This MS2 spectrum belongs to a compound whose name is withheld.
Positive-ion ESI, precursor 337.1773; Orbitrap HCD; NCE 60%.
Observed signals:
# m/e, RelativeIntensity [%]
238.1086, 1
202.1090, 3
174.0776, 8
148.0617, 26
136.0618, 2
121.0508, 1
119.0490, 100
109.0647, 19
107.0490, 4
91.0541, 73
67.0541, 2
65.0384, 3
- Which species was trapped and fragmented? [M+H]+
- Top-ranked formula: C18H20N6O
- Which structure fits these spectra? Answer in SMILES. Cc1ccccc1C(=O)NC1CCN(c2ncnc3nc[nH]c23)CC1
